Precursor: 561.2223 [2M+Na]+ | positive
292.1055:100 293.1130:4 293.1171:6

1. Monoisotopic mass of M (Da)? 269.1164
2. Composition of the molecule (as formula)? C15H15N3O2
3. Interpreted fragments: 292.1055 C15H15N3NaO2+
4. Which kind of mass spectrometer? Bruker timsTOF Pro 2
5. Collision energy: 40 eV
6. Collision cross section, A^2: 228.1
